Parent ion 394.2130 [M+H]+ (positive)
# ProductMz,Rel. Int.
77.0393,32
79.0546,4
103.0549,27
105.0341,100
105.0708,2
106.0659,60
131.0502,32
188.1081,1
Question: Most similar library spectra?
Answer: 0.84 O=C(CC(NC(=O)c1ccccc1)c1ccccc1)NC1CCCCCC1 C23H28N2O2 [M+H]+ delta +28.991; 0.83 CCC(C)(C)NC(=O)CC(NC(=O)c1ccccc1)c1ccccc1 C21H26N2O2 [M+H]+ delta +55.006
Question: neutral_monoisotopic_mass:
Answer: 393.2052
Question: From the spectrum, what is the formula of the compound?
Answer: C23H27N3O3
Question: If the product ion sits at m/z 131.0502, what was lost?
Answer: C14H21N3O2
Question: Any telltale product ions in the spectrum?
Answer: 105.0341 = benzoyl; 77.0393 = phenyl
Question: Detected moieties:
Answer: amide, benzene ring, piperidine
Question: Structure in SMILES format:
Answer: C1CN(C(=O)c2ccccc2)CCC1NC(=O)CC(NC(C)=O)c1ccccc1
Question: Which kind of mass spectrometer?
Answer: Bruker timsTOF Pro 2
Question: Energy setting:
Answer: 60 eV
Question: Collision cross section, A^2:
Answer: 196.2
